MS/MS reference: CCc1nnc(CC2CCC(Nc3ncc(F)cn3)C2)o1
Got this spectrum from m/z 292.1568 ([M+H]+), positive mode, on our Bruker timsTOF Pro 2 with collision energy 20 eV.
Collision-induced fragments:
-----
113.072 | 6 = C5H9N2O+
114.047 | 6 = C4H5FN3+
179.119 | 100 = C10H15N2O+
222.105 | 10
236.131 | 8 = C11H15FN5+
274.147 | 2 = C14H17FN5+
292.157 | 89 = C14H19FN5O+
-----
Collision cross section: 164.6
